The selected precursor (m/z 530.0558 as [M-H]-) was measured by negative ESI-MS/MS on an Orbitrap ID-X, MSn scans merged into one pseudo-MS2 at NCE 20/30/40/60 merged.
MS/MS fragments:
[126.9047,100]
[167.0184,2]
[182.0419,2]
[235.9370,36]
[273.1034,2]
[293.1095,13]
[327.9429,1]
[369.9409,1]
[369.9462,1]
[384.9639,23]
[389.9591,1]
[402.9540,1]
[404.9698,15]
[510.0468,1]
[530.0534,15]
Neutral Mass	531.0631
Precursor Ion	C21H20F3IN3O2-
Fragments	235.9370 C6H4FIN-, 126.9047 I-
Diagnostic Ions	126.9047 = iodide
Formula	C21H21F3IN3O2
Rdbe	11
Class	Benzoic acids and derivatives
Groups	amide, alcohol, secondary amine, aniline nitrogen, benzene ring, piperidine, aryl fluoride
Smiles	O=C(c1ccc(F)c(F)c1Nc1ccc(I)cc1F)N1CC(O)(C2CCCCN2)C1
Name	Cobimetinib
